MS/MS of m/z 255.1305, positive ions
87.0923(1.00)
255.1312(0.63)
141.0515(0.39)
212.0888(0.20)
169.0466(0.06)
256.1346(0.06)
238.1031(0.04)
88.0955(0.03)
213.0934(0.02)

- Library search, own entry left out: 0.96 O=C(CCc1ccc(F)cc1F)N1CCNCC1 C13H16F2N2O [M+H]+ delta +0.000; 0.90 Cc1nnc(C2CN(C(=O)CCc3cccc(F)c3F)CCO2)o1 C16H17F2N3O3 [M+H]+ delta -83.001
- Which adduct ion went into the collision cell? [M+H]+
- Neutral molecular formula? C13H16F2N2O
- Assign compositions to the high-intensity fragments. 238.1031 C13H14F2NO+, 212.0888 C11H12F2NO+, 169.0466 C9H7F2O+, 141.0515 C8H7F2+, 87.0923 C4H11N2+
- Predicted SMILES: O=C(CCc1cc(F)ccc1F)N1CCNCC1
- Which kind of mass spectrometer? Bruker timsTOF Pro 2
- Energy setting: 20 eV
- CCS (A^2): 153.1
